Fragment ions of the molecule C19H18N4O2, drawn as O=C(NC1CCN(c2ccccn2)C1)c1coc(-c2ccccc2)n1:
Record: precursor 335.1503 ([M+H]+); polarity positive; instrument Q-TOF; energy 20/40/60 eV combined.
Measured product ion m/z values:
# faint, below 5%
89.0389, 144.0447 [C9H6NO+]
# moderate, 5-30%
78.0342 [C5H4N+], 107.0607 [C6H7N2+], 116.0498 [C8H6N+], 119.0607 [C7H7N2+], 131.0611 [C8H7N2+], 132.0683 [C8H8N2+], 145.0766 [C9H9N2+], 172.0396 [C10H6NO2+]
# intense, above 30% of base peak
147.0919 [C9H11N2+], 335.1509 [C19H19N4O2+]
CCS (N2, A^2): 185.2
